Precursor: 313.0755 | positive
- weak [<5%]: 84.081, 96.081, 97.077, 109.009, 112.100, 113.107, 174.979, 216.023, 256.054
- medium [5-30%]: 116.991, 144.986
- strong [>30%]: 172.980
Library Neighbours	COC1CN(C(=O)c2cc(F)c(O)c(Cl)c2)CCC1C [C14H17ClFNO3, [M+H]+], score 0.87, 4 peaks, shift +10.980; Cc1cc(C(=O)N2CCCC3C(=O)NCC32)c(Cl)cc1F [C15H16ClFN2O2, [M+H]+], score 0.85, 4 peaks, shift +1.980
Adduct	[M+H]+
Neutral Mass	312.0677
Formula	C14H14ClFN2O3
Precursor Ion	C14H15ClFN2O3+
Fragments	172.980 C7H3ClFO2+, 144.986 C6H3ClFO+, 116.991 C5H3ClF+
Name	4-(3-chloro-5-fluoro-4-hydroxybenzoyl)-1-cyclopropylpiperazin-2-one
Smiles	O=C(c1cc(F)c(O)c(Cl)c1)N1CCN(C2CC2)C(=O)C1
Instrument	Bruker timsTOF Pro 2
Collision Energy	40 eV
Ccs	172.8
